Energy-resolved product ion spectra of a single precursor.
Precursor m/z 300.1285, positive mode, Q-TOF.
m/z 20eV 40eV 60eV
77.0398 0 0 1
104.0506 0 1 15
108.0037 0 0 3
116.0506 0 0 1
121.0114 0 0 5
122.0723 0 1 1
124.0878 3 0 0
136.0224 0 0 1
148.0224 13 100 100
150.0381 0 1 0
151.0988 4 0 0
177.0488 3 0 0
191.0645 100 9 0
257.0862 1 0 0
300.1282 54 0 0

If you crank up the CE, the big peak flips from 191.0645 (C10H11N2S+) to 148.0224 (C8H6NS+).
Q: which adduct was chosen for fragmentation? [M+H]+
Which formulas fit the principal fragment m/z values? 191.0645 C10H11N2S+; 148.0224 C8H6NS+
Best-fit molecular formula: C15H17N5S
Annotated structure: CN(Cc1nc2ccccc2s1)Cc1nnc2n1CCC2
